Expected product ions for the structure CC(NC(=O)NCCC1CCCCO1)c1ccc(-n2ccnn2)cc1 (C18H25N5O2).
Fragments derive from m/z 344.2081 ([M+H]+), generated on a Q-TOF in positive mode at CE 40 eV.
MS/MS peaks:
78.047|8 <C6H6+>;91.055|4 <C7H7+>;95.086|18 <C7H11+>;103.055|10 <C8H7+>;104.062|100 <C8H8+>;111.080|4 <C7H11O+>;113.097|16 <C7H13O+>;115.055|4;117.070|14;130.123|35 <C7H16NO+>;143.073|10;144.081|98;156.102|5 <C8H14NO2+>;172.087|15 <C10H10N3+>;189.115|9 <C10H13N4+>;215.094|20 <C11H11N4O+>
CCS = 186.4
